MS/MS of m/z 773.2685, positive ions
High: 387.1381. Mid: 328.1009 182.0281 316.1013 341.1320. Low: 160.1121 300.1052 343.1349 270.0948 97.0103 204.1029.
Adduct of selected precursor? [2M+H]+. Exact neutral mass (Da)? 386.1300. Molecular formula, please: C20H22N2O4S. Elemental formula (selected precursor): C40H45N4O8S2+. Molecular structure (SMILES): CC(=O)NCc1ccc(C(=O)N2CCC(C(=O)O)(c3ccccc3)CC2)s1. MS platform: Bruker timsTOF Pro 2. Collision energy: 20/40/60 eV combined. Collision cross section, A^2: 273.4.
